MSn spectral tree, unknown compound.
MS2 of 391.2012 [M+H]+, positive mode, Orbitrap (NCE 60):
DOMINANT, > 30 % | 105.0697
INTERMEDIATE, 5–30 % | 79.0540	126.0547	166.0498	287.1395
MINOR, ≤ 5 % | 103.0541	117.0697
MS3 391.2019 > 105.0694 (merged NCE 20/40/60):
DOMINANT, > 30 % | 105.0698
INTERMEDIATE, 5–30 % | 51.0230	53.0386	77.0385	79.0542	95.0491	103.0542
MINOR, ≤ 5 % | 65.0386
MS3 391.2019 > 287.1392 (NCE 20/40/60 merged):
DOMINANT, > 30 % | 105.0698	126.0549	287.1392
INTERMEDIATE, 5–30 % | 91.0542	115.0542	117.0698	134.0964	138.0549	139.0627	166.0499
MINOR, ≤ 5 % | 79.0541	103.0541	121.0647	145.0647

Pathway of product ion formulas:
C24H27N2O3+ -(C16H18N2O3)-> C8H9+
C24H27N2O3+ -(C8H8)-> C16H19N2O3+
What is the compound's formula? C24H26N2O3. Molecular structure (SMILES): C(CNC(=O)Cn1cc(OCc2ccc(C)cc2)c(=O)cc1C)c1ccccc1.
